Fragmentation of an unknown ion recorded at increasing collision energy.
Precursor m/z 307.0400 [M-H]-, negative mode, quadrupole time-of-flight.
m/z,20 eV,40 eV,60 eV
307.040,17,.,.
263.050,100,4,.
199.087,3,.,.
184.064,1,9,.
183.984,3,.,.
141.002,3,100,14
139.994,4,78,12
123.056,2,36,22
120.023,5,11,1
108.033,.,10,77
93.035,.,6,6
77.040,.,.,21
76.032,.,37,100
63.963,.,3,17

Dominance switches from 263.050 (C12H11N2O3S-) to 76.032 (C6H4-) across the collision energy range.
{"fragments": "263.050 C12H11N2O3S-; 141.002 C6H5O2S-; 139.994 C6H4O2S-; 123.056 C6H7N2O-; 120.023 C7H4O2-; 108.033 C5H4N2O-; 77.040 C6H5-; 76.032 C6H4-", "formula": "C13H12N2O5S", "smiles": "Cn1cccc(NS(=O)(=O)c2ccc(C(=O)O)cc2)c1=O"}
